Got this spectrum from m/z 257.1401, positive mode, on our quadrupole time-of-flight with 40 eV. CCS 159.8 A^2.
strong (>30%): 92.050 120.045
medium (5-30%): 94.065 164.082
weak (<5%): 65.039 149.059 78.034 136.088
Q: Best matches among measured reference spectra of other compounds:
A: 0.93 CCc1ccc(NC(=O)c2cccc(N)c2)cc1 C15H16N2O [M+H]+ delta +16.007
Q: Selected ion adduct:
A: [M+H]+
Q: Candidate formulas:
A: C14H16N4O (+1.6 ppm), C9H16F4N4 (+6.7 ppm), C13H20O5 (+6.8 ppm), C8H18F2N4O3 (-7.3 ppm), C9H22FN2O3P (-9.3 ppm); 14 CHNOPSFCl formulas within 10 ppm
Q: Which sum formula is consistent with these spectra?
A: C14H16N4O
Q: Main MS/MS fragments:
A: 164.082 C8H10N3O+, 149.059 C7H7N3O+, 120.045 C7H6NO+, 94.065 C6H8N+, 92.050 C6H6N+
Q: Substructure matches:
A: amide; pyridine
Q: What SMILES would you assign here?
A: c1ccnc(N(C)C)c1NC(=O)c1ccc(C)nc1
